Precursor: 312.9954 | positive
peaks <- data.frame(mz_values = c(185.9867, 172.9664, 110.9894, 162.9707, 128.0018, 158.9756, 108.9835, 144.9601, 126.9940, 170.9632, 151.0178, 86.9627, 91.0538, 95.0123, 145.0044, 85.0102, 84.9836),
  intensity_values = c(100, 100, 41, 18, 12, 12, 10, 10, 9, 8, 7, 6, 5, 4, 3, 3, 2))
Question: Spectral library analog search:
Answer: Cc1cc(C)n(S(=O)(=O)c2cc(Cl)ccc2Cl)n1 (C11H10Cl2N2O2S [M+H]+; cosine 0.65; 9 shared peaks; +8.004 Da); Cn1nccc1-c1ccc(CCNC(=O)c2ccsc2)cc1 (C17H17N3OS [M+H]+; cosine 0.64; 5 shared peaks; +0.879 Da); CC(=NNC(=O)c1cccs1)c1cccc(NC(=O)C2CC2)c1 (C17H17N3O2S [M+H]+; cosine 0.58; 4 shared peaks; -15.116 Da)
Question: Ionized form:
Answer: [M+H]+
Question: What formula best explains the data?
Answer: C13H10Cl2N2OS
Question: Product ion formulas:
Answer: 185.9867 C8H6Cl2N+, 170.9632 C7H3Cl2N+, 144.9601 C6H3Cl2+, 110.9894 C5H3OS+, 108.9835 C6H2Cl+, 85.0102 C4H5S+
Question: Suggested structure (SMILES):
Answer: CC(=NNC(=O)c1cccs1)c1cc(Cl)ccc1Cl
Question: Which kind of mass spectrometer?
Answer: Orbitrap ID-X
Question: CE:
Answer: 60% (normalized)
